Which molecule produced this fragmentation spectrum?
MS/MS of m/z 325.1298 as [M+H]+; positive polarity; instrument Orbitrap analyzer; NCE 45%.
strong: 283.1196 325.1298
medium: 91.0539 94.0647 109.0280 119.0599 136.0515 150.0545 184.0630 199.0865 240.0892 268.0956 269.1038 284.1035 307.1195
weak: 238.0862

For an [M+H]+ ion, the uncharged species has mass 325.1298 - 1.0073 = 324.1225 Da.
Exam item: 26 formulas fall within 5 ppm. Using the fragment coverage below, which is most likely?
C17H16N4O3 +0.9 ppm, 100%
C14H17FN4O4 -2.7 ppm, 88%
C12H17ClN8O +3.5 ppm, 92%
C11H17N8O2P +4.1 ppm, 90%
C15H21N2O4P -4.2 ppm, 90%
Most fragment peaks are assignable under C17H16N4O3, so it is kept (+0.9 ppm, RDBE 12).
Fragments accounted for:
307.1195 C17H15N4O2+, loss of water (H2O)
283.1196 C15H15N4O2+, loss of ketene (C2H2O)
269.1038 C14H13N4O2+, loss of C3H4O
109.0280 C6H5O2+, loss of C11H12N4O
91.0539 C7H7+, loss of C10H10N4O3
Substructures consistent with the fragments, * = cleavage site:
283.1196 *Nc1cc2nn(-c3ccc4c(c3)OCCO4)nc2cc1C
269.1038 *Nc1cc2nn(-c3ccc4c(c3)OCCO4)nc2cc1*
The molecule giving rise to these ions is CC(=O)Nc1cc2nn(-c3ccc4c(c3)OCCO4)nc2cc1C (C17H16N4O3).
